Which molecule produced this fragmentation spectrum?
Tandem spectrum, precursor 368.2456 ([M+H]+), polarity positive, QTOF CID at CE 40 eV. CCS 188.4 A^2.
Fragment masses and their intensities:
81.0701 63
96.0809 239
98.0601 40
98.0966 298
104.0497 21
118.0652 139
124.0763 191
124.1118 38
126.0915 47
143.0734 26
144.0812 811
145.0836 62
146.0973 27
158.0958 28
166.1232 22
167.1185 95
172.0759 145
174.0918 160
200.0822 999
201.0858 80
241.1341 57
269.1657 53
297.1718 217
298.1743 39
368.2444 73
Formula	C21H29N5O
Smiles	Cc1c(CC(=O)N2CCCC(N3CCCC3)CC2)nnn1-c1ccccc1
Name	2-(5-methyl-1-phenyl-1H-1,2,3-triazol-4-yl)-1-[4-(pyrrolidin-1-yl)azepan-1-yl]ethan-1-one
